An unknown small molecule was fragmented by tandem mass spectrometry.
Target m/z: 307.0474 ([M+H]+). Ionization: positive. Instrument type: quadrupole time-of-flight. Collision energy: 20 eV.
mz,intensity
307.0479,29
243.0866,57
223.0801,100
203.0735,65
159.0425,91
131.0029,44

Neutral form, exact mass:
306.0398
What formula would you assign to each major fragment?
159.0425 C8H6F3+; 131.0029 C2H3N4OS+
Any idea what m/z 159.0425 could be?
C8H6F3+
Molecular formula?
C10H9F3N4O2S
Report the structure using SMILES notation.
O=S(=O)(Cc1ccccc1C(F)(F)F)Nc1nnc[nH]1
